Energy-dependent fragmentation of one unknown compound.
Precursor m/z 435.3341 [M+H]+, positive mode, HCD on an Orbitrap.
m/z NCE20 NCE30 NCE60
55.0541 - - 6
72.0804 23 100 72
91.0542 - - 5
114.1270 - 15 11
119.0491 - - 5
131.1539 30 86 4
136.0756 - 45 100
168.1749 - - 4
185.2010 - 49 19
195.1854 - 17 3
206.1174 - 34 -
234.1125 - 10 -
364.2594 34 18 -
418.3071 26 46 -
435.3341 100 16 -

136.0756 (C8H10NO+) becomes the base peak at high energy, while 435.3341 (C24H43N4O3+) holds that role at low energy.
formula	C24H42N4O3
class	Organic acids and derivatives > Carboxylic acids and derivatives > Amino acids, peptides, and analogues
smiles	CCCC(=O)NC(Cc1ccc(O)cc1)C(=O)NCCCCCCCNCCCCN
name	Philanthotoxin-74
